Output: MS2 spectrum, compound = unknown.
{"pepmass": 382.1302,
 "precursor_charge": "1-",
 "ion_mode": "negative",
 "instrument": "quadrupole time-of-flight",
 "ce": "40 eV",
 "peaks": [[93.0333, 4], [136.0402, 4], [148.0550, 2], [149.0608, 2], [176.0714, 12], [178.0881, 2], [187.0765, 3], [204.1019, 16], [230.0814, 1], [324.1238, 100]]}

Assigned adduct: [M-H]-. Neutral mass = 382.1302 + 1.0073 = 383.1375 Da.
formula_candidates=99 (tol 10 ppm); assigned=C21H21NO6; error=+1.5 ppm; rdbe=12
Annotated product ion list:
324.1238 C19H18NO4-, loss of C2H2O2
204.1019 C12H14NO2-, loss of C9H6O4
187.0765 C12H11O2-, loss of C9H9NO4
176.0714 C10H10NO2-, loss of C11H10O4
136.0402 C7H6NO2-, loss of C14H14O4
93.0333 C6H5O-, loss of C15H15NO5
Fragment-to-structure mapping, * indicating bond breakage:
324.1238 *Oc1ccc(C(=O)N2CCCC2c2cccc3c2OCCO3)cc1
204.1019 *N1CCCC1c1cccc2c1OCCO2
187.0765 *CCCC(*)c1cccc2c1OCCO2
93.0333 *Oc1ccc(*)cc1
Formula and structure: C21H21NO6; O1CCOc2cccc(C3CCCN3C(=O)c3ccc(OCC(=O)O)cc3)c21
